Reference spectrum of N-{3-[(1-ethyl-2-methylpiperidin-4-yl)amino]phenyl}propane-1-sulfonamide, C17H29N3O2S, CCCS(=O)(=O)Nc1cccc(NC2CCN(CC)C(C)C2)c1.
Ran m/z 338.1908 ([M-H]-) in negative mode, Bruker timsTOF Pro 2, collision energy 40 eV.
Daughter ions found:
s over 30%: 231.174, 232.182 [C14H22N3-], 338.192 [C17H28N3O2S-]
m 5 to 30%: 107.062 [C6H7N2-], 212.062 [C9H12N2O2S-]
w up to 5%: 106.053 [C6H6N2-]
CCS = 191.0
